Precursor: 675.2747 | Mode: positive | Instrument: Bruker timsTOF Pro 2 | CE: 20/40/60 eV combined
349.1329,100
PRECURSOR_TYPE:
[2M+Na]+
Candidate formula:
C19H19FN2O2
